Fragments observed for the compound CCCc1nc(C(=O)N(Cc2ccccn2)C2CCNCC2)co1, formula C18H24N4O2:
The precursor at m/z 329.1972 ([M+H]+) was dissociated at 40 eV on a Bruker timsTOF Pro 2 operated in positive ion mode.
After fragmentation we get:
84.081	5
92.050	23
109.077	3
110.061	12
138.056	100
156.066	6
159.056	9
167.082	5
228.114	34
246.124	13
CCS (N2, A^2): 180.1
